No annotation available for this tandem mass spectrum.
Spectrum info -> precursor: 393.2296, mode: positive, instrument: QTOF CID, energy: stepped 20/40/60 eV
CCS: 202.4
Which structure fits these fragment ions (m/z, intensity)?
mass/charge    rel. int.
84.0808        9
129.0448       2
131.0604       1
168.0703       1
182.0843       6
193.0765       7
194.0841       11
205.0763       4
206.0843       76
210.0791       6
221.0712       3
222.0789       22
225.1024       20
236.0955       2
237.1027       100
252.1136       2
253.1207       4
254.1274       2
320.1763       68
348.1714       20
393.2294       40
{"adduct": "[M+H]+", "neutral_mass": "392.2212", "formula": "C23H28N4O2", "smiles": "c1cc(-n2c(CNC3(C(=O)NCC)CCCC3)nc3ccccc32)ccc1OC"}
